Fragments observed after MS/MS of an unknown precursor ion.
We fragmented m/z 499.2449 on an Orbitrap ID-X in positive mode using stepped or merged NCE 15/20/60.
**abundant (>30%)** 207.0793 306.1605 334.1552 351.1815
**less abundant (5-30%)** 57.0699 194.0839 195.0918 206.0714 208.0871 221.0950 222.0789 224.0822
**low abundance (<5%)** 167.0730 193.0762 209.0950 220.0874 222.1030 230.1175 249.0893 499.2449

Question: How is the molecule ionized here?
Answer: [M+H]+
Question: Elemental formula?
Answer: C28H30N6O3
Question: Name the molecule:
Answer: Sograzepide
Question: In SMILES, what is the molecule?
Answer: c1ccc2c(c1)C(c1ccccn1)=NC(NC(=O)Nc1cccc(NC)c1)C(=O)N2CC(=O)C(C)(C)C
